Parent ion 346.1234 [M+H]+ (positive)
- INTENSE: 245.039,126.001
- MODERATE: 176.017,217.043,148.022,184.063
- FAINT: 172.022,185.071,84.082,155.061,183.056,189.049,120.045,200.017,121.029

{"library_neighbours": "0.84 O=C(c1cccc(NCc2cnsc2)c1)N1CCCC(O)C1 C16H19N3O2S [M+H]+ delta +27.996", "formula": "C17H19N3O3S", "precursor_ion": "C17H20N3O3S+", "fragments": "245.039 C12H9N2O2S+; 217.043 C11H9N2OS+; 185.071 C11H9N2O+; 184.063 C11H8N2O+; 126.001 C5H4NOS+", "rdbe": "10", "groups": "amide, alcohol, benzene ring, piperidine", "name": "N-[3-(3-hydroxypiperidine-1-carbonyl)phenyl]-3-methyl-1,2-thiazole-4-carboxamide", "smiles": "Cc1nscc1C(=O)Nc1cccc(C(=O)N2CCCC(O)C2)c1", "instrument": "Bruker timsTOF Pro 2", "collision_energy": "40 eV"}
